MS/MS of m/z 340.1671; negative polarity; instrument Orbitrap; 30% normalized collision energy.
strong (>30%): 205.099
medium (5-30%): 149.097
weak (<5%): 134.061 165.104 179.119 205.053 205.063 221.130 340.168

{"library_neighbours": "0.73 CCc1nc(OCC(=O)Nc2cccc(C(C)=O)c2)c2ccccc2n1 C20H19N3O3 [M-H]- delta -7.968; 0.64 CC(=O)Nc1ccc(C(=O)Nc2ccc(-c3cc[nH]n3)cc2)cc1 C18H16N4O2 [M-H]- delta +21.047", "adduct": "[M-H]-", "formula": "C19H23N3O3", "precursor_ion": "C19H22N3O3-", "fragments": "205.099 C11H13N2O2-, 179.119 C10H15N2O-, 134.061 C8H8NO-", "groups": "amide; ketone; benzene ring; pyrimidine", "smiles": "CC(=O)c1cccc(NC(=O)Cn2c(C)nc(C(C)(C)C)cc2=O)c1"}
